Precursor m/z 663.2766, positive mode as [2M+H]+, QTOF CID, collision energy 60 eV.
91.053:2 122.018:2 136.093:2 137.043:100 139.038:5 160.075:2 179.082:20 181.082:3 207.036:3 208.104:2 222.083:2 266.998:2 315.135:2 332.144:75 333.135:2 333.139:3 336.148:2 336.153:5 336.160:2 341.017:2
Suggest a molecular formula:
C17H21N3O2S
Top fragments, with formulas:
179.082 C9H11N2O2+, 137.043 C8H9S+
Is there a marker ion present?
91.053 = benzyl/tropylium
Putative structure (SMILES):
CSc1ccc(CNC(=O)CCc2c(C)nc(=O)[nH]c2C)cc1
